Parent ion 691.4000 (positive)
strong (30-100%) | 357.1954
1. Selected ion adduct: [2M+Na]+
2. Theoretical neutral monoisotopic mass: 334.2057
3. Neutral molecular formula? C19H27FN2O2
4. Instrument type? Bruker timsTOF Pro 2
5. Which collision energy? 60 eV
6. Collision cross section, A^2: 260.6
